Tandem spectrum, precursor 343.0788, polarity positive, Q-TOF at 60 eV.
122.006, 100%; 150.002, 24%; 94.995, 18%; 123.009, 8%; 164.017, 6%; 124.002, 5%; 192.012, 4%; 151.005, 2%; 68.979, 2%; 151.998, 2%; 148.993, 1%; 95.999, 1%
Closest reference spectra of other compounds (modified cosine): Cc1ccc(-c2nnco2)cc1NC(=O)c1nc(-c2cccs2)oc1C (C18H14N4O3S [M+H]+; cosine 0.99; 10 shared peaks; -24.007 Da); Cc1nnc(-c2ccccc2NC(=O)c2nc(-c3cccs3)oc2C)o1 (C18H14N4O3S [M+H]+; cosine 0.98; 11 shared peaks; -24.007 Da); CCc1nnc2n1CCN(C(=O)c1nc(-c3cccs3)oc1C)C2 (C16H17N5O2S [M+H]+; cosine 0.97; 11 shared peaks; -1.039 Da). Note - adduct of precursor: [M+H]+. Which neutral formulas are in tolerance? C10H6F4N10 (+0.6 ppm), C14H18N2O4S2 (+2.1 ppm), C9H16F2N6O2S2 (-8.5 ppm), C10H20FN4O2PS2 (-10.0 ppm); 112 CHNOPSFCl formulas within 10 ppm. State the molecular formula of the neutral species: C14H18N2O4S2. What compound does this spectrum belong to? N-(1-methanesulfonylpropan-2-yl)-N,5-dimethyl-2-(thiophen-2-yl)-1,3-oxazole-4-carboxamide. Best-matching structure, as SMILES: c1(C(=O)N(C)C(C)CS(C)(=O)=O)nc(-c2cccs2)oc1C.
